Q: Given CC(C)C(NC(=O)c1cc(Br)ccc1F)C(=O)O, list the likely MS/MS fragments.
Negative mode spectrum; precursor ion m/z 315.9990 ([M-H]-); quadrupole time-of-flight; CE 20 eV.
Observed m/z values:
LARGE, above 30% of base peak: [78.9197; 315.9994; 192.0835; 172.9413]
MEDIUM, 5-30%: [208.9484; 252.0018; 142.0509]
SMALL, below 5%: [172.0756]
Ion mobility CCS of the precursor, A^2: 165.6
